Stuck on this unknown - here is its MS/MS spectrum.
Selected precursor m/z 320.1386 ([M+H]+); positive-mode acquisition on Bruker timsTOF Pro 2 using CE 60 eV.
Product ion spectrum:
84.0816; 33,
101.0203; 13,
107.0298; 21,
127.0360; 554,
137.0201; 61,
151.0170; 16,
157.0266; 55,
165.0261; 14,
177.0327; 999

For [M+H]+ the neutral molecule weighs 320.1386 - 1.0073 = 319.1313.
Elemental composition C14H17F4N3O (+1.7 ppm, RDBE 6), picked from 41 formulas within 10 ppm.
What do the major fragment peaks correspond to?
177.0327 C8H5F4+, loss of C6H13N3O
137.0201 C8H3F2+, loss of C6H15F2N3O
127.0360 C7H5F2+, loss of C7H13F2N3O
84.0816 C5H10N+, loss of C9H8F4N2O; tetrahydropyridinium (piperidine type)
These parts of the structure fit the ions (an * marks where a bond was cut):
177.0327 *Cc1ccc(F)c(C(F)(F)F)c1
84.0816 *C1CCN(*)CC1
Verdict: NC(=O)N1CCC(NCc2ccc(F)c(C(F)(F)F)c2)CC1 (formula C14H17F4N3O).
